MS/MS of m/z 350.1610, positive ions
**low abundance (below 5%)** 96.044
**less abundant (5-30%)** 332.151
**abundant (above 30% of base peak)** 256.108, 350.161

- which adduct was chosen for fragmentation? [M+H]+
- Neutral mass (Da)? 349.1539
- Formulas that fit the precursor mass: C19H19N5O2 (-0.4 ppm), C19H27NOS2 (+0.9 ppm), C10H25ClFN5O5 (+2.6 ppm), C16H20FN5O3 (-3.7 ppm); 26 CHNOPSFCl formulas within 5 ppm
- Which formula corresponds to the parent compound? C19H19N5O2
- Which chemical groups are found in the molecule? amide; benzene ring; pyridine; pyrazole
- Structure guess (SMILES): CCn1nc(C)cc1C(=O)Nc1cccc(C(=O)Nc2ccccn2)c1
- Instrument: Orbitrap ID-X
- Collision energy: NCE 20
